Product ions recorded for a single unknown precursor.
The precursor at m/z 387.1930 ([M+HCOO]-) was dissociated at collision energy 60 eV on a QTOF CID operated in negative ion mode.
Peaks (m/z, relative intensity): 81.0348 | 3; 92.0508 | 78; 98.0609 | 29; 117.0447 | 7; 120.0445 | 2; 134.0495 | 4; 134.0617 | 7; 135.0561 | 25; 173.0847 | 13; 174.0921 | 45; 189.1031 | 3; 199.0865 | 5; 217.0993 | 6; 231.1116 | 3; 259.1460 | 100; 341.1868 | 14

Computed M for [M+HCOO]-: 387.1930 - 44.9982 = 342.1948
Candidates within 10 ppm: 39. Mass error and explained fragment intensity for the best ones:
C20H26N2O3 +1.3 ppm, 100%
C14H27N6O2P +4.3 ppm, 100%
C18H23FN6 -5.9 ppm, 100%
C16H22N8O +9.2 ppm, 100%
Coverage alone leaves C20H26N2O3 and C18H23FN6 tied. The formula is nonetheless C20H26N2O3 (+1.3 ppm, RDBE 9).
Interpreting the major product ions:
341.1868 C20H25N2O3-, loss of formic acid from the adduct (CH2O2)
259.1460 C15H19N2O2-, loss of C6H8O3
174.0921 C11H12NO-, loss of C10H15NO4
173.0847 C11H11NO-, loss of C10H16NO4
135.0561 C7H7N2O-, loss of C14H20O4
134.0617 C8H8NO-, loss of C13H19NO4
117.0447 C7H5N2-, loss of C14H22O5
98.0609 C5H8NO-, loss of C16H19NO4
92.0508 C6H6N-, loss of C15H21NO5
Matched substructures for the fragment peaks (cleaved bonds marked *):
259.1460 *Nc1cccc(C(=O)NC2(C)CCOC2C2CC2)c1
174.0921 *c1cccc(NC(=O)C2CC2C)c1
173.0847 *c1cccc(NC(=O)C2CC2C)c1
135.0561 *NC(=O)c1cccc(N*)c1
Structure: CC1CC1C(=O)Nc1cccc(C(=O)NC2(C)CCOC2C2CC2)c1 (C20H26N2O3).
